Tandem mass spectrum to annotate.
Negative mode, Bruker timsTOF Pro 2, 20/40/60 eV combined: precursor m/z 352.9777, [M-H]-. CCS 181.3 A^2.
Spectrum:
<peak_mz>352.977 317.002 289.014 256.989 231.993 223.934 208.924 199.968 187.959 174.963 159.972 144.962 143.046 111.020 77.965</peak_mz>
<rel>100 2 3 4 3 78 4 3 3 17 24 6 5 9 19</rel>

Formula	C11H12Cl2N2O5S
Groups	ester, amide, methoxy, sulfonamide, benzene ring, aryl chloride
Smiles	COC(=O)CNC(=O)CNS(=O)(=O)c1cccc(Cl)c1Cl
